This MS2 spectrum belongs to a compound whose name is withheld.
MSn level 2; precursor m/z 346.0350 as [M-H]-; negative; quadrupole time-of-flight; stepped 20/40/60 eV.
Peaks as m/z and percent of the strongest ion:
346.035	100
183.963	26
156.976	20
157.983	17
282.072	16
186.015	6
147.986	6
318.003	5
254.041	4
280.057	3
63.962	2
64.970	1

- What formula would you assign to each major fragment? 282.072 C14H17ClNOS-; 183.963 C7H3ClNOS-; 157.983 C6H5ClNS-
- Peak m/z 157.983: C6H5ClNS-
- Which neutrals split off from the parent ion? O2S (sulfur dioxide) to 282.072
- Proposed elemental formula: C14H18ClNO3S2
- RDBE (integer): 6
- SMILES: CCSc1ccc(Cl)cc1NC(=O)CC1CCS(=O)(=O)C1
